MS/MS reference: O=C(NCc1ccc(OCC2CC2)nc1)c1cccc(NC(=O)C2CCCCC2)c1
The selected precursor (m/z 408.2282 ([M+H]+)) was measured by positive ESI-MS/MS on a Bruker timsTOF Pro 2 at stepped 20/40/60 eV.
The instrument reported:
mz | intensity % | annotation
108.0454 | 68 | C6H6NO+
162.0922 | 17 | C10H12NO+
230.1185 | 100 | C14H16NO2+
247.1450 | 57 | C14H19N2O2+
301.1922 | 27 | 
354.1818 | 62 | C20H24N3O3+
408.2296 | 51 | C24H30N3O3+
